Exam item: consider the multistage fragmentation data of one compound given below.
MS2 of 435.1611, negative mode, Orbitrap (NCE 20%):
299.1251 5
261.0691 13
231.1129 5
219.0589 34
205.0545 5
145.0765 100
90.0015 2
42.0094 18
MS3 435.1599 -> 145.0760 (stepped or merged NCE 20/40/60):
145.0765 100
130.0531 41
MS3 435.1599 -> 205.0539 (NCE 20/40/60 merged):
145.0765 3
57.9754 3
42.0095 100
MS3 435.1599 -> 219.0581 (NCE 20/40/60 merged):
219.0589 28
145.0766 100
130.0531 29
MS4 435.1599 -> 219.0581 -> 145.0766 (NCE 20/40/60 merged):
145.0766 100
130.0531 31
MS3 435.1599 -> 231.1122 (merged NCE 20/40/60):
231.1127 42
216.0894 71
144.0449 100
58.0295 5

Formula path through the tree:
C22H23N6O2S- -(C13H14N4O2S)-> C9H9N2-
C22H23N6O2S- -(C13H14N2O2)-> C9H9N4S-
C22H23N6O2S- -(C13H14NO2)-> C9H9N5S- -(N3S)-> C9H9N2-
Precursor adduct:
[M-H]-
From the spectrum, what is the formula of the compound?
C22H24N6O2S
Class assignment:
Azoles / Tetrazoles
Annotation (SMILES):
CCc1ccccc1-n1nnnc1SCC(=O)NCCc1c[nH]c2cc(OC)ccc12
